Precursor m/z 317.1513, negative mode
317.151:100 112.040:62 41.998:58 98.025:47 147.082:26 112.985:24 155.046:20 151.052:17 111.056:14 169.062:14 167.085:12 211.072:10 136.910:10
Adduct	[M-H]-
Formula	C17H22N2O4
Diagnostic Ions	41.998 = cyanate
Groups	amide, imide, alcohol, benzene ring
Smiles	CC(O)(CCc1ccccc1)CNC(=O)CN1C(=O)CCC1=O
Instrument	Orbitrap ID-X
Collision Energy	30% (normalized)
